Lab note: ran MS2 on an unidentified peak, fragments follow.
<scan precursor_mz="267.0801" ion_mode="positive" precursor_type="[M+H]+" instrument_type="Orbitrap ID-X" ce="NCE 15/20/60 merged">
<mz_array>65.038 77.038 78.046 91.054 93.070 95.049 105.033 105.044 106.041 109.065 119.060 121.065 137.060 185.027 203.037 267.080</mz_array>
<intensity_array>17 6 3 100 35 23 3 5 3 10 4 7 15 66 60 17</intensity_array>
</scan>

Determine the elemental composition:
C12H14N2O3S
Structure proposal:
c1(S(=O)(=O)n2ccc(C)n2)cc(C)ccc1OC
Name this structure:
1-[(2-methoxy-5-methylphenyl)sulfonyl]-3-methyl-1H-pyrazole
